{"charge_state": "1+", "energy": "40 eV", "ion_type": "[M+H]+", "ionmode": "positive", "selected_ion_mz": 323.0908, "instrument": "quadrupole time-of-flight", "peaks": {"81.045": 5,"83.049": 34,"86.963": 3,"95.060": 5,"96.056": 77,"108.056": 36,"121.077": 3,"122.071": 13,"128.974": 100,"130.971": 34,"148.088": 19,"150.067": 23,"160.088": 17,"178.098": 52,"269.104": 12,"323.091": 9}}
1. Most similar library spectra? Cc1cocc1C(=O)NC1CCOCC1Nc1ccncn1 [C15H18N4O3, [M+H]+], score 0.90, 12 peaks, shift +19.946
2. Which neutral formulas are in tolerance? C14H15ClN4O3 (+0.8 ppm), C9H20FO9P (+1.9 ppm), C17H11FN4O2 (-9.6 ppm); 86 CHNOPSFCl formulas within 10 ppm
3. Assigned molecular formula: C14H15ClN4O3
4. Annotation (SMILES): O=C(NC1CCOCC1Nc1ccncn1)c1ccoc1Cl
5. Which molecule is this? 2-chloro-N-[(3S,4S)-3-[(pyrimidin-4-yl)amino]oxan-4-yl]furan-3-carboxamide
